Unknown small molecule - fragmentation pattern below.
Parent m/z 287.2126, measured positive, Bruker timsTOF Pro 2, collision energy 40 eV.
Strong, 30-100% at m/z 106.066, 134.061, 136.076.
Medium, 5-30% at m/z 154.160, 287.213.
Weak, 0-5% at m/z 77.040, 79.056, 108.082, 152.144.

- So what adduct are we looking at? [M+H]+
- Predicted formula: C18H26N2O
- Give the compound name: 3-(4-cyclopentylpiperidine-1-carbonyl)-2,6-dimethylpyridine
- Deduced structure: Cc1ccc(C(=O)N2CCC(C3CCCC3)CC2)c(C)n1
